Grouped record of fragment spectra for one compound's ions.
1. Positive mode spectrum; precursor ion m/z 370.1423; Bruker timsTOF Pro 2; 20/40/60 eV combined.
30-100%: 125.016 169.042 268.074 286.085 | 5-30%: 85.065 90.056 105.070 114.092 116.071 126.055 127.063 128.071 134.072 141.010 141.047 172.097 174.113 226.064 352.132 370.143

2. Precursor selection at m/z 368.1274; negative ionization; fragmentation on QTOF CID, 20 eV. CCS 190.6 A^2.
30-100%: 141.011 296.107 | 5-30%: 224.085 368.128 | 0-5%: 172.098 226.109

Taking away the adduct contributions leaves 369.1350 from 370.1423 as [M+H]+, 369.1347 from 368.1274 as [M-H]-.
{"formula": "C18H24ClNO5", "fragments": "from the [M-H]- precursor, 296.107 C15H19ClNO3-, 224.085 C12H15ClNO-, 141.011 C7H6ClO-", "smiles": "C(CN(C(=O)C(C)Oc1ccc(Cl)cc1C)C1CCOCC1)C(=O)O"}
